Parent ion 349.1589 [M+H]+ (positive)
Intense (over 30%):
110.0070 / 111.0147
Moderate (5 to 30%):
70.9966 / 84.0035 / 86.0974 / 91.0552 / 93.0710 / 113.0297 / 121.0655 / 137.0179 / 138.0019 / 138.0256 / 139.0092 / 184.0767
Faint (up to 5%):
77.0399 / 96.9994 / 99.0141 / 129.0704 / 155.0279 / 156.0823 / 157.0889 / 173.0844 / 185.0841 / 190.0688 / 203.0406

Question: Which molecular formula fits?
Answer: C18H24N2O3S
Question: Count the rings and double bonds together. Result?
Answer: 8
Question: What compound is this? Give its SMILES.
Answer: CCC(NC(=O)Cc1csc(COc2ccc(C)cc2)n1)C(C)O
Question: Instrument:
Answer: Bruker timsTOF Pro 2
Question: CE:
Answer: 60 eV
Question: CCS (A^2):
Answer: 190.3
